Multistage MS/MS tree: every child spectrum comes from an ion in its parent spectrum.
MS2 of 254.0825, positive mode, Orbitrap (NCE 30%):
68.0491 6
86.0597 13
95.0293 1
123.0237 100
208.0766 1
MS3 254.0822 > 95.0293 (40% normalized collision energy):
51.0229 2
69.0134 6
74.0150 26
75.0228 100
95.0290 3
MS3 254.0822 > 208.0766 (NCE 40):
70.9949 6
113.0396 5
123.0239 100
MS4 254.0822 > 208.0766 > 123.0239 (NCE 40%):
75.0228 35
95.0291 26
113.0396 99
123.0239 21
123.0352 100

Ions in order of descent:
C12H13FNO4+ -(C6H9NO4)-> C6H4F+
C12H13FNO4+ -(CH2O2)-> C11H11FNO2+ -(C4H7NO)-> C7H4FO+
ADDUCT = [M+H]+
FORMULA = C12H12FNO4
SMILES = O=C(c1ccc(F)cc1)N1CC(O)CC1C(=O)O
